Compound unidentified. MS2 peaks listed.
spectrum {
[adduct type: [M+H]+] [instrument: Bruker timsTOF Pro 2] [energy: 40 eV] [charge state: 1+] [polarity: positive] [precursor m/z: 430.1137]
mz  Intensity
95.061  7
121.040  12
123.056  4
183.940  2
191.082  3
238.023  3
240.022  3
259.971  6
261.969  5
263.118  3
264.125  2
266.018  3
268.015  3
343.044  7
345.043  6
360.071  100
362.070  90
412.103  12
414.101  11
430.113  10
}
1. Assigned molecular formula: C21H24BrN3O2
2. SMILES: CC(C)C(=O)Nc1cc(C(=O)N2CCC(c3ccccc3Br)CC2)ccn1
